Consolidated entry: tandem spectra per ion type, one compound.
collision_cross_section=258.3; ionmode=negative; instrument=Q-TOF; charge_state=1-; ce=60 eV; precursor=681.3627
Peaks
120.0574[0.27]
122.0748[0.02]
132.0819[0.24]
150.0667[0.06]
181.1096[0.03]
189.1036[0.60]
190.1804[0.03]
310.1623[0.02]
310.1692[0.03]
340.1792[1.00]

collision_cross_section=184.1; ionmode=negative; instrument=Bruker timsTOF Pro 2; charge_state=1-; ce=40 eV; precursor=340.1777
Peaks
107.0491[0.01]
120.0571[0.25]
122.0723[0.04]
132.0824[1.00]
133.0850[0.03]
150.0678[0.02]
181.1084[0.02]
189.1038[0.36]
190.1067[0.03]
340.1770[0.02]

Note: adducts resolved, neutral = 341.1850 from 681.3627 as [2M-H]-, 341.1850 from 340.1777 as [M-H]-.
Formula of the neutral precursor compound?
C18H23N5O2
Fragment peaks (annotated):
from the [2M-H]- precursor, 340.1792 C18H22N5O2-, 189.1036 C11H13N2O-, 150.0667 C7H8N3O-, 132.0819 C9H10N-, 120.0574 C6H6N3-
Which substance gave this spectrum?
6-cyclopropyl-N,2-dimethyl-N-{[(2S,3S)-3-(1H-1,2,4-triazol-5-yl)oxolan-2-yl]methyl}pyridine-3-carboxamide
SMILES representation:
Cc1nc(C2CC2)ccc1C(=O)N(C)CC1OCCC1c1ncn[nH]1
